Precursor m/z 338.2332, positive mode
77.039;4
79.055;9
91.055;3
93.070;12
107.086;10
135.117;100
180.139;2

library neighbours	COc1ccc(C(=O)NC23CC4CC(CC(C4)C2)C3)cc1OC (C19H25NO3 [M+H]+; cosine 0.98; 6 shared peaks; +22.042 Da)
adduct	[M+H]+
formula	C19H31NO4
fragments	135.117 C10H15+; 107.086 C8H11+; 93.070 C7H9+; 79.055 C6H7+; 77.039 C6H5+
smiles	O=C(NCC1(OCCO)CCOCC1)C12CC3CC(CC(C3)C1)C2
instrument	Bruker timsTOF Pro 2
collision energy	60 eV
ccs	182.6
